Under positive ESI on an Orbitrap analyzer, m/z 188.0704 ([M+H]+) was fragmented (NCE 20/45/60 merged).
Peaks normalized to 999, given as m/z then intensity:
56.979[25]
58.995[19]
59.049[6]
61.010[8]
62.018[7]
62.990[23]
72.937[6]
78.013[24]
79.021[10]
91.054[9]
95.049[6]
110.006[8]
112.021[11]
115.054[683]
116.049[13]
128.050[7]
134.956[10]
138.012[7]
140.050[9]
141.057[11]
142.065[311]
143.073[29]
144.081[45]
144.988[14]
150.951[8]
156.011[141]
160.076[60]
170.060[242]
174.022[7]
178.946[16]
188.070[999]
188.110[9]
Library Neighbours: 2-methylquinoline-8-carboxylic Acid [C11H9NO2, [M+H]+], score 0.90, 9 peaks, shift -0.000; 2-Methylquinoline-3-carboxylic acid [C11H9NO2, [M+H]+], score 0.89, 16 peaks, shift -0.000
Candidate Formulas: C11H9NO2 (-1.1 ppm), C6H10ClN5 (+3.5 ppm)
Formula: C11H9NO2
Fragments: 170.060 C11H8NO+, 160.076 C10H10NO+, 144.081 C10H10N+, 142.065 C10H8N+
Neutral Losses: H2O (water) to 170.060, CO (carbon monoxide) to 160.076, CO2 (carbon dioxide) to 144.081, CH2O2 (formic acid (or H2O + CO)) to 142.065
Groups: carboxylic acid; benzene ring; pyridine
Smiles: Cc1c(C(=O)O)cnc2ccccc12
Name: 4-methylquinoline-3-carboxylic acid
